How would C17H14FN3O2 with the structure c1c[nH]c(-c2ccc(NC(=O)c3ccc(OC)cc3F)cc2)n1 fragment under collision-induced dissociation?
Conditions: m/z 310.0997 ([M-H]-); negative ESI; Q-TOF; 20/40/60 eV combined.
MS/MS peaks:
+++, over 30%: m/z 157.0642, 184.0517 [C10H6N3O-], 310.1004 [C17H13FN3O2-]
++, 5 to 30%: m/z 105.0346 [C7H5O-], 110.0174, 111.0252 [C6H4FO-], 125.0405 [C7H6FO-], 247.0755, 275.0695 [C16H9N3O2-], 290.0941 [C17H12N3O2-]
+, up to 5%: m/z 75.0238 [C6H3-], 172.0870, 294.0698 [C16H9FN3O2-], 295.0749 [C16H10FN3O2-]
CCS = 178.3
